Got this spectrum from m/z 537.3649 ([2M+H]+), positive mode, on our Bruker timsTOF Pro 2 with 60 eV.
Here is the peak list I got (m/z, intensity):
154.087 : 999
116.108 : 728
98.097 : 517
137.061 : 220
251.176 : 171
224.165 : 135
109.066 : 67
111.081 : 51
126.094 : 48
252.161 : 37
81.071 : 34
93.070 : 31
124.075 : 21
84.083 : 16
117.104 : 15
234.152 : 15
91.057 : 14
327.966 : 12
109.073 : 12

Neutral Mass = 268.1787
Formula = C14H24N2O3
Smiles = C(CC(=O)N1CCC(C)C(O)C1)C1(C)CCC(=O)N1
Name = 5-[3-(3-hydroxy-4-methylpiperidin-1-yl)-3-oxopropyl]-5-methylpyrrolidin-2-one
